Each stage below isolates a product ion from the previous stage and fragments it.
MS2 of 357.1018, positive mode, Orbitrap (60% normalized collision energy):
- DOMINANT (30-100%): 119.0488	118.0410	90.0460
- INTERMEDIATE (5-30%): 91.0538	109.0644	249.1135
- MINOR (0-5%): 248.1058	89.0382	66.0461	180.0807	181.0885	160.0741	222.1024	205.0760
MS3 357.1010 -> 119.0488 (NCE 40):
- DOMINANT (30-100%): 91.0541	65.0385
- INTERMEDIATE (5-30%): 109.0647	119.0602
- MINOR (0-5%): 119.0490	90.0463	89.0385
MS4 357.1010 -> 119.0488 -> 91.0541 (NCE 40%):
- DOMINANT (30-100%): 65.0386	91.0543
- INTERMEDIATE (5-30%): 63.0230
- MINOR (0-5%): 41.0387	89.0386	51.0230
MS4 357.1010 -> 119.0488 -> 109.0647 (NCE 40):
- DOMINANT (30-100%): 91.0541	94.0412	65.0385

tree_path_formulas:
C17H17N4O3S+ -(C9H10N4O2S)-> C8H7O+ -(CO)-> C7H7+
Q: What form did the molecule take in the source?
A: [M+H]+
Q: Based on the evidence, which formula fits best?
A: C17H16N4O3S
Q: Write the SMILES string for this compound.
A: CS(=O)(=O)Cc1ccc(C(=O)Nc2cccc(-c3ncn[nH]3)c2)cc1
